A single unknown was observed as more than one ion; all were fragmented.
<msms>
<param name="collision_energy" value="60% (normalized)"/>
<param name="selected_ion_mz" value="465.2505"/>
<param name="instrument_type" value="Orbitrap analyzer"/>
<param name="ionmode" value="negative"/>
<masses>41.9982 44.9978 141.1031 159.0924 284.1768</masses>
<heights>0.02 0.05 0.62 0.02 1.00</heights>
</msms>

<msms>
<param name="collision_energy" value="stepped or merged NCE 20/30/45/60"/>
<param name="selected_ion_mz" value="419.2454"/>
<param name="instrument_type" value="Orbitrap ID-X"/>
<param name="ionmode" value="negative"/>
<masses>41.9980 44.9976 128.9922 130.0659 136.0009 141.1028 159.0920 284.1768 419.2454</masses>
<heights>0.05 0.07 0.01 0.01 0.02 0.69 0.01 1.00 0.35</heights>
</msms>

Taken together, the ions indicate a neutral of 420.2523 from 465.2505 as [M+HCOO]-, 420.2527 from 419.2454 as [M-H]-.
Formula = C25H32N4O2
Fragments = from the [M-H]- precursor, 284.1768 C17H22N3O-, 141.1028 C7H13N2O-, 41.9980 CNO-
Smiles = Cc1[nH]c(C(=O)N2CCC(CC(=O)NCCc3c[nH]c4ccccc34)CC2)c(C)c1C
Name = N-[2-(1H-indol-3-yl)ethyl]-2-[1-(3,4,5-trimethyl-1H-pyrrole-2-carbonyl)piperidin-4-yl]acetamide
